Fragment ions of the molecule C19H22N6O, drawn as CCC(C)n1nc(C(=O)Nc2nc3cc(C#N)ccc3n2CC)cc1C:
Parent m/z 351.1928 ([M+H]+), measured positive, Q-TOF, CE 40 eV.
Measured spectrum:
Big peaks, above 30% of base peak at m/z 109.040 [C5H5N2O+].
Mid-size peaks, 5-30% at m/z 165.103 [C9H13N2O+], 187.098 [C10H11N4+].
CCS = 192.9
